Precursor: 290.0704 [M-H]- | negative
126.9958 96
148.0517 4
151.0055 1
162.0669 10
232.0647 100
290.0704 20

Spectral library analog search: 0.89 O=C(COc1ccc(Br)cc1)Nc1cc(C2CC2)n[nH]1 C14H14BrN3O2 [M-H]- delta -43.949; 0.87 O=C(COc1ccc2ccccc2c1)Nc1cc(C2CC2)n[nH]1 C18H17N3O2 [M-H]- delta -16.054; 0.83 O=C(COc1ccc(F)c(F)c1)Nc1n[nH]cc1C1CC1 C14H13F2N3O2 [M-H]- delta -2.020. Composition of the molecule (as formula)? C14H14ClN3O2. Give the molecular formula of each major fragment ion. 232.0647 C12H11ClN3-, 162.0669 C8H8N3O-, 148.0517 C7H6N3O-, 126.9958 C6H4ClO-. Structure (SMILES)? c1cc(Cl)ccc1OCC(=O)Nc1cc(C2CC2)n[nH]1. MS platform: Bruker timsTOF Pro 2. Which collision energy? 20/40/60 eV combined. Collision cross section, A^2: 172.6.
